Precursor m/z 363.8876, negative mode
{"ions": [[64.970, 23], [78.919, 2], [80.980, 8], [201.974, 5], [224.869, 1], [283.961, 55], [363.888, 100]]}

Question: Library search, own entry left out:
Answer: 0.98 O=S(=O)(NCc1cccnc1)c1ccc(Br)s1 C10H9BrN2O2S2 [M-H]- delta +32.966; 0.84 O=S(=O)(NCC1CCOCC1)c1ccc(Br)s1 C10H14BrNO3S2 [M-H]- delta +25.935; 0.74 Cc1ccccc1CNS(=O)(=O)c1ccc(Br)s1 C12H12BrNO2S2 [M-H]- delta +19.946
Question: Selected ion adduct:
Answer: [M-H]-
Question: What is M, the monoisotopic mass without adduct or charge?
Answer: 364.8947
Question: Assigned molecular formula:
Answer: C11H9BrClNO2S2
Question: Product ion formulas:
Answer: 283.961 C11H7ClNO2S2-, 80.980 C4HS-, 64.970 HO2S-
Question: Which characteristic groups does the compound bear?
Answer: sulfonamide, benzene ring, thiophene, aryl chloride, aryl bromide
Question: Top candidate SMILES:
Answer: O=S(=O)(NCc1ccc(Cl)cc1)c1ccc(Br)s1
Question: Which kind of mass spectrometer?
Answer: Orbitrap ID-X
Question: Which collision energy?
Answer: NCE 20
